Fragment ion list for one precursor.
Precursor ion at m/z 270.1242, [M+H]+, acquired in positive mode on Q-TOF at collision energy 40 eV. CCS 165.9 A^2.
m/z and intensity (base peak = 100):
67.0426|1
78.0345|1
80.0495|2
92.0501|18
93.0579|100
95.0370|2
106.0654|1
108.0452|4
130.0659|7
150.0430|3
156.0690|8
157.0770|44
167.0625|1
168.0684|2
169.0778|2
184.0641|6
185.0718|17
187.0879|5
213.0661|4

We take [M+H]+, so the intact neutral weighs 270.1242 - 1.0073 = 269.1169 Da.
We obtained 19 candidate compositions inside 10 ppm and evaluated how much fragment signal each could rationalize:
C15H15N3O2 +1.8 ppm, 98%
C10H16ClN7 +5.0 ppm, 74%
C8H12FN9O +7.6 ppm, 98%
Equal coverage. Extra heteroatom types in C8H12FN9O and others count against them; C15H15N3O2 stands (+1.8 ppm, RDBE 10).
Working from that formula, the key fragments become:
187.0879 C11H11N2O+, loss of C4H5NO
185.0718 C11H9N2O+, loss of C4H7NO
184.0641 C11H8N2O+, loss of C4H8NO
157.0770 C10H9N2+, loss of C5H7NO2
156.0690 C10H8N2+, loss of C5H8NO2
93.0579 C6H7N+, loss of C9H9N2O2
92.0501 C6H6N+, loss of C9H10N2O2
Structural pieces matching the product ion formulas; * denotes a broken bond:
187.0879 *c1ncccc1OCc1ccncc1
185.0718 *c1ncccc1OCc1ccncc1
184.0641 *c1ncccc1OCc1ccncc1
93.0579 *Cc1ccncc1
The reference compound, O(Cc1ccncc1)c1cccnc1C(=O)NC1CC1, has the formula C15H15N3O2.
